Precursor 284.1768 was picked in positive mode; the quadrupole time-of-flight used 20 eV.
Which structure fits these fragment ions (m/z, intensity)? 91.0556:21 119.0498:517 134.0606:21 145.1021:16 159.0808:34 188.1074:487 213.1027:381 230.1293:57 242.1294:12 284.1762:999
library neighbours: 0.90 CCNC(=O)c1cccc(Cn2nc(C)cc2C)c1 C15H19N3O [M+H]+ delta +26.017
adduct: [M+H]+
candidate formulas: C16H26ClNO (-2.7 ppm), C17H21N3O (+3.7 ppm), C7H19F2N9O (+5.2 ppm), C14H25N3OS (-8.2 ppm); 14 CHNOPSFCl formulas within 10 ppm
formula: C17H21N3O
groups: amide, benzene ring, pyrazole
smiles: c1cc(Cn2nc(C)cc2C)cc(C(=O)NCC2CC2)c1
